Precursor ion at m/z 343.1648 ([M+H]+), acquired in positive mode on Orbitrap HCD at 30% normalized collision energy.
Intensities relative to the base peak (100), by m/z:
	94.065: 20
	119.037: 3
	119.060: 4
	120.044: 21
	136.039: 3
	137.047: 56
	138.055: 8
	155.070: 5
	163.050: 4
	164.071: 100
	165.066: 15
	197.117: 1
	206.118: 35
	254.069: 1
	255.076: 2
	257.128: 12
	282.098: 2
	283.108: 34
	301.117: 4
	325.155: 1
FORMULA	C19H22N2O4
SMILES	CCOc1cc(C=NNc2ccccc2C(=O)O)ccc1OC(C)C
